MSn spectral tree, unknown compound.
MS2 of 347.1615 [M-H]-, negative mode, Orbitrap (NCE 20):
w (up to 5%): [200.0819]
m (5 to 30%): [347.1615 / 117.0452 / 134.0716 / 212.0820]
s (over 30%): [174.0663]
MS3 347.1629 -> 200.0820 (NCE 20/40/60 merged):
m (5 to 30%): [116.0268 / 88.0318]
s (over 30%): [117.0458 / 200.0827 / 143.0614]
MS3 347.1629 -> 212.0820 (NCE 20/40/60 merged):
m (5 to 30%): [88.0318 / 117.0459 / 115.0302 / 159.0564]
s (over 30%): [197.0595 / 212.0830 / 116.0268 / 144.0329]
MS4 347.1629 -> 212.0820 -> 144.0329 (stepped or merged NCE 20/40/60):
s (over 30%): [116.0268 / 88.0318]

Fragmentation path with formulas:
C19H19N6O- -(C8H9N3)-> C11H10N3O-
C19H19N6O- -(C7H9N3)-> C12H10N3O- -(C4H6N)-> C8H4N2O-
1. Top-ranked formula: C19H20N6O
2. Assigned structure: CN(C(=O)c1n[nH]c2ccccc12)C1CN(c2cc3c(nn2)CCC3)C1
